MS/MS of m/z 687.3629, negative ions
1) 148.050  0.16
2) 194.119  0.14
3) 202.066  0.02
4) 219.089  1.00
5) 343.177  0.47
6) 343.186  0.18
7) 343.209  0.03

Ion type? [2M-H]-. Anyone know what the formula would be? C18H24N4O3. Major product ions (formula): 343.177 C18H23N4O3-, 219.089 C10H11N4O2-, 194.119 C11H16NO2-, 148.050 C7H6N3O-. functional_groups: amide; benzene ring; imidazole. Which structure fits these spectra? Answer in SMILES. C(=O)(Nc1ccc2[nH]c(=O)[nH]c2c1)C(C)NC(=O)CC1CCCCC1. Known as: 2-(2-cyclohexylacetamido)-N-(2-oxo-2,3-dihydro-1H-1,3-benzodiazol-5-yl)propanamide. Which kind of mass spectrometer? Bruker timsTOF Pro 2. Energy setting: 60 eV. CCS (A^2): 252.8.
